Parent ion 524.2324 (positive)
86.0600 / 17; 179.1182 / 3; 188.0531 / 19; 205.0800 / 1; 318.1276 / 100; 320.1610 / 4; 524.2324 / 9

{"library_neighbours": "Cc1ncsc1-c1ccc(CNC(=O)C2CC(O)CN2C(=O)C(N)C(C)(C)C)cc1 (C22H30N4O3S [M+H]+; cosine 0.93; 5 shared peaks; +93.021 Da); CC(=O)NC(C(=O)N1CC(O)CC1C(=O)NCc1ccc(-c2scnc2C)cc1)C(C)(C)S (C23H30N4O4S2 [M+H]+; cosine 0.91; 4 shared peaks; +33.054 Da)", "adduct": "[M+H]+", "formula": "C27H33N5O4S", "precursor_ion": "C27H34N5O4S+", "fragments": "320.1610 C16H22N3O4+; 188.0531 C11H10NS+; 86.0600 C4H8NO+", "smiles": "Cc1ncsc1-c1ccc(CNC(=O)C2CC(O)CN2C(=O)C(NC(=O)C2(C#N)CC2)C(C)(C)C)cc1", "instrument": "Orbitrap ID-X", "collision_energy": "20% (normalized)"}
